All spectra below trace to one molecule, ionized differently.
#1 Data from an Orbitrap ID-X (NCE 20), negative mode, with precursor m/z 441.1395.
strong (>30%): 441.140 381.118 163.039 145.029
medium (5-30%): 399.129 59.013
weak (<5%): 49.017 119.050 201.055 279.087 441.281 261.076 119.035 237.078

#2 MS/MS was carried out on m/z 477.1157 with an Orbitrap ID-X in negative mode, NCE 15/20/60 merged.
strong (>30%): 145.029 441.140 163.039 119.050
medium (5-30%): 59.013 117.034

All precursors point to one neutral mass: 442.1468 from 441.1395 as [M-H]-; 442.1463 from 477.1157 as [M+Cl]-.
formula: C20H26O11
fragments: from the [M-H]- precursor, 399.129 C18H23O10-; 381.118 C18H21O9-; 163.039 C9H7O3-; 145.029 C9H5O2-; 59.013 C2H3O2-
class: Glycerolipids
smiles: C(OC1OC(CO)C(O)C(O)C1O)C(COC(C)=O)OC(=O)C=Cc1ccc(O)cc1
name: Regaloside I
reported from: Lilium auratum
